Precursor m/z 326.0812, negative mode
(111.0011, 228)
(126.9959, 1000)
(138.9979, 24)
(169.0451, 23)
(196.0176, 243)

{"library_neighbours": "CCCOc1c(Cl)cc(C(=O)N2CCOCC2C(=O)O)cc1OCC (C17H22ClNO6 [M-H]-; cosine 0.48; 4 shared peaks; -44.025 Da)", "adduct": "[M-H]-", "formula": "C15H18ClNO5", "fragments": "126.9959 C6H4ClO-, 111.0011 C6H4Cl-", "name": "4-(5-chloro-2-propoxybenzoyl)morpholine-2-carboxylic acid", "smiles": "CCCOc1ccc(Cl)cc1C(=O)N1CCOC(C(=O)O)C1", "instrument": "Bruker timsTOF Pro 2", "collision_energy": "40 eV", "ccs": "171.6"}
